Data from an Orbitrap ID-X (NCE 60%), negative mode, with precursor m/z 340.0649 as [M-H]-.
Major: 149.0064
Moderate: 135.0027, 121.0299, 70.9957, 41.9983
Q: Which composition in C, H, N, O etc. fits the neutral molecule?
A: C18H15NO4S
Q: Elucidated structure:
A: COC(=O)c1ccc(C(=O)NCc2cc(-c3ccoc3)cs2)cc1
